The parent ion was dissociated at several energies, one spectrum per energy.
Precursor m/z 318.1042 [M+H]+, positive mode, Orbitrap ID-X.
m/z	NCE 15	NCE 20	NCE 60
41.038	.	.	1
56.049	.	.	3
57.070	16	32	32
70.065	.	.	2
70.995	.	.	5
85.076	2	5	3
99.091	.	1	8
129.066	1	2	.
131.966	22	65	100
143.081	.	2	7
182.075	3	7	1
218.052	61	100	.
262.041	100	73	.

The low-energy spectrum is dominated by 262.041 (C9H13ClN3O2S+), the high-energy spectrum by 131.966 (C4H3ClNS+).
{"fragments": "262.041 C9H13ClN3O2S+; 218.052 C8H13ClN3S+; 131.966 C4H3ClNS+; 57.070 C4H9+", "formula": "C13H20ClN3O2S", "smiles": "CC(C)(C)OC(=O)N1CCN(Cc2cnc(Cl)s2)CC1"}
